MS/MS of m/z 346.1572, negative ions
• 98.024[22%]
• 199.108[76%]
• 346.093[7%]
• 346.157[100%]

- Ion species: [M-H]-
- MONOISOTOPIC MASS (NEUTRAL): 347.1645
- Formula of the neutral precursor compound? C18H22FN3O3
- Peak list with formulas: 199.108 C9H15N2O3-; 98.024 C4H4NO2-
- Sum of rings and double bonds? 9
- Inferred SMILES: CC(=O)NC(Cc1c[nH]c2cc(F)ccc12)C(=O)N1CCC(CO)C1
- MS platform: Orbitrap ID-X
- Which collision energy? 20% (normalized)
